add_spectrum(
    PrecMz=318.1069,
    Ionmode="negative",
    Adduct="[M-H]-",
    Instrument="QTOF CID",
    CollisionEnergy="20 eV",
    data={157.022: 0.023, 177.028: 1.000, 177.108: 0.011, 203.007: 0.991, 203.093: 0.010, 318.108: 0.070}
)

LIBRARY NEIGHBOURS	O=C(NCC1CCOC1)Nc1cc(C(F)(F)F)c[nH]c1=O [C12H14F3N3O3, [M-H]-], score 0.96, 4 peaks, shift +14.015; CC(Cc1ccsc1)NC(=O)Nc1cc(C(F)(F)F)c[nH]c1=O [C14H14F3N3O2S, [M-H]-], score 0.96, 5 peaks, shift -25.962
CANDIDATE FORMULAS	C13H16F3N3O3 (-0.6 ppm), C9H15F2N9S (+0.8 ppm), C7H17F3N7O2P (+2.6 ppm), C9H12F3N9O (+7.8 ppm); 49 CHNOPSFCl formulas within 10 ppm
FORMULA	C13H16F3N3O3
FRAGMENTS	203.007 C7H2F3N2O2-; 177.028 C6H4F3N2O-
SMILES	O=C(NCC1CCCOC1)Nc1cc(C(F)(F)F)c[nH]c1=O
